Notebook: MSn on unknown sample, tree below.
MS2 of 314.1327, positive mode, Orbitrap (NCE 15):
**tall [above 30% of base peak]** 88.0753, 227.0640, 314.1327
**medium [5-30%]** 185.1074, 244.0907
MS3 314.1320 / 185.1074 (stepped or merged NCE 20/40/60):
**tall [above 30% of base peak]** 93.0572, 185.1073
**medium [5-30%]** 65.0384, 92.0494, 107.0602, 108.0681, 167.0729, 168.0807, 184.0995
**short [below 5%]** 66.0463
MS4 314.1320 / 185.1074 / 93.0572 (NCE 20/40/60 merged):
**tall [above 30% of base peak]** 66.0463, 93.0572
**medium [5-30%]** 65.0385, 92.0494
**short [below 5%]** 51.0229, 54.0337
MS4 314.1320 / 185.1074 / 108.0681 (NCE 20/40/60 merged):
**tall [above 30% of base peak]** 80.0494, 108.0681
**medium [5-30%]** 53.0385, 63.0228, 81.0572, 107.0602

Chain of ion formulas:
C17H20N3OS+, minus C5H7NOS gives C12H13N2+, minus C6H6N gives C6H7N+
C17H20N3OS+, minus C5H7NOS gives C12H13N2+, minus C6H5 gives C6H8N2+
1. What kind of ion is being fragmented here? [M+H]+
2. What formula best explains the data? C17H19N3OS
3. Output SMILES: CC(C)C(=O)NC(=S)Nc1ccc(Nc2ccccc2)cc1
